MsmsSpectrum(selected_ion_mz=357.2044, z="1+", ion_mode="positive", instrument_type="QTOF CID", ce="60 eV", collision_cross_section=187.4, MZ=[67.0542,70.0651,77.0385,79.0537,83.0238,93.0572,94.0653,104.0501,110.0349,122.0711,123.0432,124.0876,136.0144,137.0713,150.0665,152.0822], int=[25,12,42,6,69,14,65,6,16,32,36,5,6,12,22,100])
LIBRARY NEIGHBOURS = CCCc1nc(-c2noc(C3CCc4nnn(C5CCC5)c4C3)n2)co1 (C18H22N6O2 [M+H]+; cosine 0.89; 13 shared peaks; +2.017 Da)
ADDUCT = [M+H]+
CANDIDATE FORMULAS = C18H24N6O2 (+2.9 ppm), C14H29FN2O7 (+3.5 ppm), C23H26F2O (+5.5 ppm), C26H25F (+8.7 ppm), C11H29N6O5P (+9.6 ppm); 48 CHNOPSFCl formulas within 10 ppm
FORMULA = C18H24N6O2
PRECURSOR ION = C18H25N6O2+
SMILES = C(CC)c1nc(-c2noc(C3CCc4nnn(CC(C)C)c4C3)n2)co1
